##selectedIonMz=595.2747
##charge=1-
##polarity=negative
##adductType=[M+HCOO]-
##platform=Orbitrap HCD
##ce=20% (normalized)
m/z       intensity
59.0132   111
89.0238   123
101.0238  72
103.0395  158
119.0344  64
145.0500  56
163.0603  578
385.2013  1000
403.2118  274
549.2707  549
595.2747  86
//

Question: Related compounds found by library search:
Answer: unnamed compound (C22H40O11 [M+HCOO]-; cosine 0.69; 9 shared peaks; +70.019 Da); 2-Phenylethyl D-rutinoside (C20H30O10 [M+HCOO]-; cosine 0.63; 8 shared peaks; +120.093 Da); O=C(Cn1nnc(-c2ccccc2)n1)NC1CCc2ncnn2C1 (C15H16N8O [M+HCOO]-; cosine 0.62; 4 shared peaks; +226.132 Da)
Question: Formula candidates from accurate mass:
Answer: C19H48ClN8O2PS2 (-0.5 ppm), C17H43ClN10O6S (-2.1 ppm), C29H42O10 (-2.4 ppm), C25H47Cl2F3N2OS (+4.9 ppm); 173 CHNOPSFCl formulas within 5 ppm
Question: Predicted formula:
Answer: C29H42O10
Question: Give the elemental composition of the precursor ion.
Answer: C30H43O12-
Question: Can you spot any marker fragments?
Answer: 59.0132 = acetate or sugar cross-ring ion
Question: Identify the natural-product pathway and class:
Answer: Terpenoids; Steroids; Cardenolides
Question: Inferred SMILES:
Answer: CC1OC(OC2CCC3(C=O)C4CCC5(C)C(C6=CC(=O)OC6)CCC5(O)C4CCC3(O)C2)C(O)C(O)C1O
Question: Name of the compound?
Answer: Convallatoxin
